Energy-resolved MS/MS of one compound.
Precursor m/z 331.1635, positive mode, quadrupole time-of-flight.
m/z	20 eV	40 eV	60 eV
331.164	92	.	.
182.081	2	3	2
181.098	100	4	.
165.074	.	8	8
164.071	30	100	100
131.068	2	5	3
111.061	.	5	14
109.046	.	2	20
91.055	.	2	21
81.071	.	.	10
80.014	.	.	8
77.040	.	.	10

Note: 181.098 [C9H13N2O2+] is the top peak at low CE, replaced by 164.071 [C9H10NO2+] once the energy is high.
{"adduct": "[M+H]+", "fragments": "181.098 C9H13N2O2+, 164.071 C9H10NO2+", "formula": "C16H21F3N2O2", "smiles": "O=C(NC1CCCC(C(F)(F)F)C1)c1noc2c1CCCCC2"}
